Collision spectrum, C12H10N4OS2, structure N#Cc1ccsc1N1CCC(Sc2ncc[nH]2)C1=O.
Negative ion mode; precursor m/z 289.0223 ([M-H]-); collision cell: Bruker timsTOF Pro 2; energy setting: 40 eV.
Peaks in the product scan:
95.9907 60
97.9938 406
99.0015 999
121.9940 65
123.0010 73
